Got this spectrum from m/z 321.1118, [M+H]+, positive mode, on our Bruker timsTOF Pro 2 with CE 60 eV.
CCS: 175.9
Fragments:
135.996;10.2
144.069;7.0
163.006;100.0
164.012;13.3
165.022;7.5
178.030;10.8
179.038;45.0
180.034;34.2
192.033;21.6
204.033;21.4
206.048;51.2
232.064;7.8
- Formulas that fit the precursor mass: C10H20ClF3N4S (-1.3 ppm), C15H17ClN4O2 (+1.6 ppm), C13H18F6S (+3.7 ppm), C17H17FO5 (-4.6 ppm), C8H19F2N4O5P (-5.0 ppm); 69 CHNOPSFCl formulas within 10 ppm
- Molecular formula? C15H17ClN4O2
- Molecule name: 1-[4-(6-chloro-1,8-naphthyridin-2-yl)piperazin-1-yl]-2-methoxyethan-1-one
- Report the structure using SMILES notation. COCC(=O)N1CCN(c2ccc3cc(Cl)cnc3n2)CC1
